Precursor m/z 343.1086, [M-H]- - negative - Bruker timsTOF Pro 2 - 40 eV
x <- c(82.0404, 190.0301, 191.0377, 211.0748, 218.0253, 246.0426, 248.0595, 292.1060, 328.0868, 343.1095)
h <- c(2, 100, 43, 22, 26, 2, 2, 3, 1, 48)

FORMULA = C16H17ClN6O
PRECURSOR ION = C16H16ClN6O-
NAME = 2-(3-chlorophenyl)-N,5-dimethyl-N-[(1-methyl-1H-1,2,4-triazol-5-yl)methyl]-1H-imidazole-4-carboxamide
SMILES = Cc1[nH]c(-c2cccc(Cl)c2)nc1C(=O)N(C)Cc1ncnn1C
